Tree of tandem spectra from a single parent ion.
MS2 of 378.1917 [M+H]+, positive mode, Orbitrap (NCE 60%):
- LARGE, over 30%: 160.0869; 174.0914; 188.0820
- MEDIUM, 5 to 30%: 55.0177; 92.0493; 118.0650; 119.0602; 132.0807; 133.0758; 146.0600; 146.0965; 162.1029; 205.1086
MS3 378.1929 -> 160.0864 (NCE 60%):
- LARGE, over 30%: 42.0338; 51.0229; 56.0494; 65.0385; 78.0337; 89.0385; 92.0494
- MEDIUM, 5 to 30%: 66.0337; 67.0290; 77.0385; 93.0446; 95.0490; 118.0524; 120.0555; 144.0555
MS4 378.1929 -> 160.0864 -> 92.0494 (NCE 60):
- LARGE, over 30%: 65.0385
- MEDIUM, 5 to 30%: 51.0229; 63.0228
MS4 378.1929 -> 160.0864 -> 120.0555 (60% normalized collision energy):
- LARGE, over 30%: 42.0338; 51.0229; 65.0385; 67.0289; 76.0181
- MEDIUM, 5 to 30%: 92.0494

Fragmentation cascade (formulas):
C21H24N5O2+ -(C12H14N2O2)-> C9H10N3+ -(C3H4N2)-> C6H6N+
C21H24N5O2+ -(C12H14N2O2)-> C9H10N3+ -(C3H4)-> C6H6N3+
So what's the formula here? C21H23N5O2. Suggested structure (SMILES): Cc1nc2c(cc1C(=O)NC(C)c1ccc3c(c1)CCC(=O)N3)c(C)nn2C.
